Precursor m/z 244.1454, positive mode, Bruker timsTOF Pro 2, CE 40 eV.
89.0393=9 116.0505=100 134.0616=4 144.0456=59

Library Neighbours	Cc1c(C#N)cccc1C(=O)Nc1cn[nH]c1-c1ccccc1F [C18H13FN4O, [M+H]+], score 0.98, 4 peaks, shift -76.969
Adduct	[M+H]+
Candidate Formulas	C13H22ClNO (-3.6 ppm), C14H17N3O (+4.0 ppm), C9H17F4N3 (+9.3 ppm); 8 CHNOPSFCl formulas within 10 ppm
Formula	C14H17N3O
Fragments	144.0456 C9H6NO+, 116.0505 C8H6N+
Smiles	c1cc(C(=O)N2CCNC(C)C2)c2[nH]ccc2c1
Name	7-[(3R)-3-methylpiperazine-1-carbonyl]-1H-indole
